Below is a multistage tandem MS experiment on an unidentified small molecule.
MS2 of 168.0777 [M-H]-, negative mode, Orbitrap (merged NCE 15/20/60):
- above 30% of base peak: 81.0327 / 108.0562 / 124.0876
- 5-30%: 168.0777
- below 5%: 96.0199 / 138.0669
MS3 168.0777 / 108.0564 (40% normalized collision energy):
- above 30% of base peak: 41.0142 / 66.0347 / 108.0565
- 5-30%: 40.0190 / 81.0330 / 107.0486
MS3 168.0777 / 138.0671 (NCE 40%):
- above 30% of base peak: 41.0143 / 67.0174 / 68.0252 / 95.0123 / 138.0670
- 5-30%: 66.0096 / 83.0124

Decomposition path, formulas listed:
C7H10N3O2-, minus C2H4O2 gives C5H6N3-
C7H10N3O2-, minus CH2O gives C6H8N3O-
- State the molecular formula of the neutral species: C7H11N3O2
- Give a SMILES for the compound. CC(C)C(C(=O)O)c1ncn[nH]1
